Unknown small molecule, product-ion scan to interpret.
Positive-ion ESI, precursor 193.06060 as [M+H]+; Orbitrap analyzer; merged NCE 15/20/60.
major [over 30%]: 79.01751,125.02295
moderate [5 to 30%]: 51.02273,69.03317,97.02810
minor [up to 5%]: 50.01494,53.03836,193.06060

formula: C9H8N2O3
smiles: O=C(O)c1ccc(Cn2cccn2)o1
